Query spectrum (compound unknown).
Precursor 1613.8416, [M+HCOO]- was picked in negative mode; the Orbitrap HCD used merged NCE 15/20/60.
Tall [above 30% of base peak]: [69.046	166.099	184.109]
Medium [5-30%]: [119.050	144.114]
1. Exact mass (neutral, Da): 1568.8423
2. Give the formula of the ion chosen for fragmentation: C81H114ClN18O15-
3. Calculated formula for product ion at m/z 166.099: C8H12N3O-
4. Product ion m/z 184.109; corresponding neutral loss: C73H100ClN15O13
5. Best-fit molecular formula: C80H113ClN18O13
6. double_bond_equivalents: 33
7. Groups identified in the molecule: amide, phenol, alcohol, guanidine, benzene ring, pyridine, pyrrolidine
8. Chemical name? Ganirelix
9. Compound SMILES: CCNC(=NCCCCC(NC(=O)C(Cc1ccc(O)cc1)NC(=O)C(CO)NC(=O)C(Cc1cccnc1)NC(=O)C(Cc1ccc(Cl)cc1)NC(=O)C(Cc1ccc2ccccc2c1)NC(C)=O)C(=O)NC(CC(C)C)C(=O)NC(CCCCN=C(NCC)NCC)C(=O)N1CCCC1C(=O)NC(C)C(N)=O)NCC
